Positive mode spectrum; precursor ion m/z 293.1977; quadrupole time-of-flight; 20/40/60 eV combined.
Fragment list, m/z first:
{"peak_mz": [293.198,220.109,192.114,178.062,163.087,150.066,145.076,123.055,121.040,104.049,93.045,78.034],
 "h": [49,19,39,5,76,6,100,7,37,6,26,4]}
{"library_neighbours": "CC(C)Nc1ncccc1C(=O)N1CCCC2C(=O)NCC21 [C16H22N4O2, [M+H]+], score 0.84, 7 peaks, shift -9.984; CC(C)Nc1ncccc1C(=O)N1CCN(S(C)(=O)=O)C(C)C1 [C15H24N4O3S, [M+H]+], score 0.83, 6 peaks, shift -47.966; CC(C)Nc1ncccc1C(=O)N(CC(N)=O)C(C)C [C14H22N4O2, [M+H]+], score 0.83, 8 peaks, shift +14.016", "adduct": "[M+H]+", "formula": "C15H24N4O2", "precursor_ion": "C15H25N4O2+", "fragments": "192.114 C10H14N3O+; 163.087 C9H11N2O+; 145.076 C9H9N2+; 121.040 C6H5N2O+; 93.045 C5H5N2+", "groups": "amide, pyridine", "smiles": "CC(C)CNC(=O)CNC(=O)c1cccnc1NC(C)C", "name": "N-(2-methylpropyl)-2-({2-[(propan-2-yl)amino]pyridin-3-yl}formamido)acetamide"}
